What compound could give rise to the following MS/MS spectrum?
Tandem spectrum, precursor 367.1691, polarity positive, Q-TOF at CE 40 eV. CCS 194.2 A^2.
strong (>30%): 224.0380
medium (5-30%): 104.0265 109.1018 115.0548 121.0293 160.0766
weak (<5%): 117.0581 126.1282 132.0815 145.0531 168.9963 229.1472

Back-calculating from [M+H]+, 367.1691 - 1.0073 yields a neutral mass of 366.1618 Da.
At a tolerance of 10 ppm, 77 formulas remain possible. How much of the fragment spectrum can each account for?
C16H20F2N6O2 +0.7 ppm, 100%
C17H24FN4O2P -0.7 ppm, 100%
C18H26N2O4S +1.4 ppm, 100%
Fragment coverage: C18H26N2O4S equals C16H20F2N6O2. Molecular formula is C18H26N2O4S (+1.4 ppm, RDBE 7).
Explaining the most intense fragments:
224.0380 C10H10NO3S+, loss of C8H17NO
160.0766 C10H10NO+, loss of C8H17NO3S
145.0531 C9H7NO+, loss of C9H20NO3S
126.1282 C8H16N+, loss of C10H11NO4S
121.0293 C7H5O2+, loss of C11H22N2O2S
109.1018 C8H13+, loss of C10H14N2O4S
104.0265 C7H4O+, loss of C11H23N2O3S
So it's S(=O)(=O)(NC1CC1)c1ccc(C(=O)N2CCCC2(CO)CCC)cc1, which fits C18H26N2O4S.
